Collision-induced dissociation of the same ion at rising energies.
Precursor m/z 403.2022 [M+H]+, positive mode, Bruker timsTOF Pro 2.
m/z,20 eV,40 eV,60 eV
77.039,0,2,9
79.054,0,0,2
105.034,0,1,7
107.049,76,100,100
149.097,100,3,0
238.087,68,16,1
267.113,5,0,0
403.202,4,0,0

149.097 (C10H13O+) is most intense at low collision energy but is overtaken by 107.049 (C7H7O+) at high collision energy.
fragments: 238.087 C15H12NO2+; 149.097 C10H13O+; 107.049 C7H7O+
formula: C25H26N2O3
smiles: CC(C)Oc1ccc(CNC(=O)c2ccc(C)c(NC(=O)c3ccccc3)c2)cc1
